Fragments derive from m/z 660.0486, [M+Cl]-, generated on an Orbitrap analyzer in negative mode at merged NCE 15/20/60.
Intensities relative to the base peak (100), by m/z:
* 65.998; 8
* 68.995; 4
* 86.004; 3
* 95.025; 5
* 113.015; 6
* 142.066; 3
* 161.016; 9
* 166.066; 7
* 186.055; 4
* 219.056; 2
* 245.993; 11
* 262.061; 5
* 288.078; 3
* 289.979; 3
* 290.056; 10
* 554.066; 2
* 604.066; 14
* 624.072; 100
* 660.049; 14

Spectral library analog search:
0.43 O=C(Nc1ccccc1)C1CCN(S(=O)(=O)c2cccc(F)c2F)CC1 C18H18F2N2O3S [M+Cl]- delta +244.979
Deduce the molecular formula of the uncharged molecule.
C26H17ClF9N3O3
Product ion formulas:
624.072 C26H16ClF9N3O3-, 604.066 C26H15ClF8N3O3-, 65.998 C3NO-
Identify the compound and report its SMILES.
O=C(CNC(=O)c1ccc(C2=NOC(c3cc(Cl)cc(C(F)(F)F)c3)(C(F)(F)F)C2)c2ccccc12)NCC(F)(F)F
Identified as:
Afoxolaner
